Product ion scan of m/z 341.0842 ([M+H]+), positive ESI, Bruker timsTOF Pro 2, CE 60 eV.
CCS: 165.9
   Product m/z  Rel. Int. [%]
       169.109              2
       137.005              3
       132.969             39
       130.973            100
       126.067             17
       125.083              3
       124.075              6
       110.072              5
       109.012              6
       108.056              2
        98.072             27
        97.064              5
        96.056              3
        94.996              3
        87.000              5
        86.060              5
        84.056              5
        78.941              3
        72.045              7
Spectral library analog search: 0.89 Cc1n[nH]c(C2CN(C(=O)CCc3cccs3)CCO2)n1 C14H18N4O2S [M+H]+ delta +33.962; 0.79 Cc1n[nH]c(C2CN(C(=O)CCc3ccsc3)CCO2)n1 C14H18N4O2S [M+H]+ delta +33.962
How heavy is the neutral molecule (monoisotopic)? 340.0761
Predicted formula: C14H17ClN4O2S
Structural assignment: Cc1n[nH]c(C2CN(C(=O)CCc3ccc(Cl)s3)CCO2)n1
